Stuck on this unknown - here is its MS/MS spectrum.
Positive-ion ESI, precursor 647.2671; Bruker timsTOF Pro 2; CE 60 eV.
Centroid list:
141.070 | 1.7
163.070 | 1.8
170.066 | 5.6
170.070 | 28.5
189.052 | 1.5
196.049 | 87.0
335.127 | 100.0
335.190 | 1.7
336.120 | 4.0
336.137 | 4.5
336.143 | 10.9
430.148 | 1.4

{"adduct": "[2M+Na]+", "formula": "C17H17FN4O", "smiles": "O=C(NCCc1ccccc1F)NCc1cn2ccccc2n1"}
